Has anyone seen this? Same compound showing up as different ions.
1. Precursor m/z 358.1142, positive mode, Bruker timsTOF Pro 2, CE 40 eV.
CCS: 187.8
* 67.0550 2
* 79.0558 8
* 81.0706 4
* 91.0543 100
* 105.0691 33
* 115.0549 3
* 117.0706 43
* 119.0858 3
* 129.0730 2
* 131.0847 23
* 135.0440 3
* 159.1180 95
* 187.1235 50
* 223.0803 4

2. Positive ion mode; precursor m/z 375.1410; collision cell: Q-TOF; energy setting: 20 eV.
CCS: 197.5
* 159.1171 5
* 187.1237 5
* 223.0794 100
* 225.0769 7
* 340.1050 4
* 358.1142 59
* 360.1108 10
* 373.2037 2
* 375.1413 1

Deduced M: 357.1069 from 358.1142 as [M+H]+, 357.1072 from 375.1410 as [M+NH4]+.
formula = C16H23NO4S2
fragments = from the [M+H]+ precursor, 159.1180 C12H15+; 131.0847 C10H11+; 117.0706 C9H9+; 105.0691 C8H9+; 91.0543 C7H7+
smiles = O=S1(=O)CCC(NS(=O)(=O)c2ccc(C3CCCCC3)cc2)C1
